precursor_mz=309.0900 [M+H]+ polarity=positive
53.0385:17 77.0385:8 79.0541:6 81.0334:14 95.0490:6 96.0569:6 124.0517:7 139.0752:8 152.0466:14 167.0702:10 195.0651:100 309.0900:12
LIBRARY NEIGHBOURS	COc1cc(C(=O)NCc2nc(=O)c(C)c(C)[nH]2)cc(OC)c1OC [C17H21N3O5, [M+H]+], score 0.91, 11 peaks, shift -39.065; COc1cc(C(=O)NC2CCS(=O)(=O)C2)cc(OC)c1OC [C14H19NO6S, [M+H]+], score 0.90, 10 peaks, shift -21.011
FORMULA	C14H16N2O4S
FRAGMENTS	195.0651 C10H11O4+; 167.0702 C9H11O3+; 152.0466 C8H8O3+; 139.0752 C8H11O2+; 77.0385 C6H5+
DIAGNOSTIC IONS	77.0385 = phenyl
NAME	3,4,5-trimethoxy-N-(4-methyl-1,3-thiazol-2-yl)benzamide
SMILES	COc1cc(C(=O)Nc2nc(C)cs2)cc(OC)c1OC
INSTRUMENT	Orbitrap ID-X, MSn scans merged into one pseudo-MS2
COLLISION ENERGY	stepped or merged NCE 20/30/40/60
